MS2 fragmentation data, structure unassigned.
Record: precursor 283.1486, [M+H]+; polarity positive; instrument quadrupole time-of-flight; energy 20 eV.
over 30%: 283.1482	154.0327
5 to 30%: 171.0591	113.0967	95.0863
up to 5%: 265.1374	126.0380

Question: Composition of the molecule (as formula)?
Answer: C14H22N2O2S
Question: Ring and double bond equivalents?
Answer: 5
Question: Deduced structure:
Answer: N(C(=O)CCCc1nccs1)C1CCOC(C)(C)C1
Question: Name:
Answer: N-(2,2-dimethyloxan-4-yl)-4-(1,3-thiazol-2-yl)butanamide
